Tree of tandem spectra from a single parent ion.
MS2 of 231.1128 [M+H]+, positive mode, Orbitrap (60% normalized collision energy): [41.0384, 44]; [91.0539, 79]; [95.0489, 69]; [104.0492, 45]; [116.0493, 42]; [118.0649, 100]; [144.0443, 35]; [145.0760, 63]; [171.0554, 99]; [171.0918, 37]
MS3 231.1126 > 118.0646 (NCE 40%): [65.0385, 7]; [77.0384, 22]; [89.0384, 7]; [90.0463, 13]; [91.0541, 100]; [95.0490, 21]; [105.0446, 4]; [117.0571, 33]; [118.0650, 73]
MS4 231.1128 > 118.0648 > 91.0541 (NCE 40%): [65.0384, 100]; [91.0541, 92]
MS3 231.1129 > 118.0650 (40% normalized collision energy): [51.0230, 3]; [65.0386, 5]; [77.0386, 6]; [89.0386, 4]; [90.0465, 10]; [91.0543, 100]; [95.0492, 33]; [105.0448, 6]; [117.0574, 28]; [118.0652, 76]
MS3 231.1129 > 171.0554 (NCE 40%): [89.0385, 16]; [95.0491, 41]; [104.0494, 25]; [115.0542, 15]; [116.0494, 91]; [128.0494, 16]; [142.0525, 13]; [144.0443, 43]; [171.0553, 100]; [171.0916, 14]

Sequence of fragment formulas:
C13H15N2O2+ -(C3H8O)-> C10H7N2O+
Formula: C13H14N2O2. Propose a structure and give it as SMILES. CC(C)c1nn(-c2ccccc2)cc1C(=O)O. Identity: 1-phenyl-3-(propan-2-yl)-1H-pyrazole-4-carboxylic acid.
